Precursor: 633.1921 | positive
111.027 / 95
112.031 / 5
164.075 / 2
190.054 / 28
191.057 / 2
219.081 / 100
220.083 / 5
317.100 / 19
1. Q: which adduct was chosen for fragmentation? [2M+H]+
2. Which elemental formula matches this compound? C13H20N2O3S2
3. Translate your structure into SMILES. Cc1ccsc1CNC(=O)NCC1CCS(=O)(=O)CC1
4. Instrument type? Bruker timsTOF Pro 2
5. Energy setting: 40 eV
6. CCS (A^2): 237.8
